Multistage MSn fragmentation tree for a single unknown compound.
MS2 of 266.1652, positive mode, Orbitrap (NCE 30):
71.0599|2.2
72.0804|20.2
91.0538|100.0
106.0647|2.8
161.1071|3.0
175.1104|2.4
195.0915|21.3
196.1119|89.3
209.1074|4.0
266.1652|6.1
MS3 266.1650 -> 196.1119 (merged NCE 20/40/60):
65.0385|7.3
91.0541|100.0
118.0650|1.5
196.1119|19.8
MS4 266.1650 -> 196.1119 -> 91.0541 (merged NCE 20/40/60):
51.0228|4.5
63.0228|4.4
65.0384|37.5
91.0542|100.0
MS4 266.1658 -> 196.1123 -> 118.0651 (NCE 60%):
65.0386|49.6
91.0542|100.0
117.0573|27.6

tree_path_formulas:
C17H20N3+ -(C3H6N2)-> C14H14N+ -(C7H7N)-> C7H7+
C17H20N3+ -(C3H6N2)-> C14H14N+ -(C6H6)-> C8H8N+
Adduct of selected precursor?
[M+H]+
What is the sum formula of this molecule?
C17H19N3
Which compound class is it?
Phenylmethylamines
Which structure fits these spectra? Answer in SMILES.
c1cccc(N(CC2=NCCN2)Cc2ccccc2)c1
What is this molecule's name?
antazoline
